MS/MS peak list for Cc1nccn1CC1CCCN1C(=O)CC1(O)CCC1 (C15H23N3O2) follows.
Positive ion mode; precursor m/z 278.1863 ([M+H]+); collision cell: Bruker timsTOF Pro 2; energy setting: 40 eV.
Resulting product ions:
- > 30 %: 84.0810 [C5H10N+] / 126.0920 [C7H12NO+]
- 5–30 %: 196.1337 [C11H18NO2+]
- ≤ 5 %: 71.0495 [C4H7O+] / 178.1230 [C11H16NO+]
CCS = 161.8
